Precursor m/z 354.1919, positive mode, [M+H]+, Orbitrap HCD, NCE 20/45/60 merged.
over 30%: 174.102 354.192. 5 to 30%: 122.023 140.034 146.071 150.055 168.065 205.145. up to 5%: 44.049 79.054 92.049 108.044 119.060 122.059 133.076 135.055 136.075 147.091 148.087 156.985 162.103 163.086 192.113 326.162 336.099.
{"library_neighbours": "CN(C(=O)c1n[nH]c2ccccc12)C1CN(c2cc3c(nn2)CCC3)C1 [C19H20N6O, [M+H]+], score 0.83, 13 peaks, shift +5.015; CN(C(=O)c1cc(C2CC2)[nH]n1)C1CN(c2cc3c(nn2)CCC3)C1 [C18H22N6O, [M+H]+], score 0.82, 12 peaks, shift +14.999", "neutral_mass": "353.1852", "formula": "C19H23N5O2", "rdbe": "11", "smiles": "CCOc1ncccc1C(=O)N(C)C1CN(c2cc3c(nn2)CCC3)C1"}
